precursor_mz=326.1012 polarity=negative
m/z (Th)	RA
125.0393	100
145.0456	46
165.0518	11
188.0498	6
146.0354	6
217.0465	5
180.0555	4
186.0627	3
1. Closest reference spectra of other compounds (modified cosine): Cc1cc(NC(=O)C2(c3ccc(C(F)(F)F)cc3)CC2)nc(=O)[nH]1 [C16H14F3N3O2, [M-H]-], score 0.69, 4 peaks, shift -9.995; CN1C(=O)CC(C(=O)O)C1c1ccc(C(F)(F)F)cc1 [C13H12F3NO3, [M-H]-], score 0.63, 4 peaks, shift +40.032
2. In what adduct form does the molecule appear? [M-H]-
3. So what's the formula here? C16H16F3NO3
4. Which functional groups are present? carboxylic acid, amide, benzene ring, pyrrolidine, trifluoromethyl
5. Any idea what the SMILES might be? O=C(O)C1CCN(C(=O)C2CC2c2ccc(C(F)(F)F)cc2)C1
6. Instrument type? Bruker timsTOF Pro 2
7. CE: 60 eV
8. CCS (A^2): 186.2
